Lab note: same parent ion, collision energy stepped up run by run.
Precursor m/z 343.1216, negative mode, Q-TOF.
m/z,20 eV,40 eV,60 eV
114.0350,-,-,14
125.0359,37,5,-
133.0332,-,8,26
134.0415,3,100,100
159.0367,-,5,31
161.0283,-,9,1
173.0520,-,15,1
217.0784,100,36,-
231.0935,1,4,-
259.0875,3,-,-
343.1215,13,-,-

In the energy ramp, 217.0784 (C12H10FN2O-) starts as the base peak and 134.0415 (C8H5FN-) ends as it.
adduct: [M-H]-
fragments: 217.0784 C12H10FN2O-; 173.0520 C10H6FN2-; 159.0367 C9H4FN2-; 134.0415 C8H5FN-; 133.0332 C8H4FN-; 125.0359 C5H5N2O2-; 114.0350 C8H4N-
formula: C17H17FN4O3
smiles: Cc1noc(C2CN(C(=O)c3cc4cc(F)ccc4[nH]3)CC(C)O2)n1
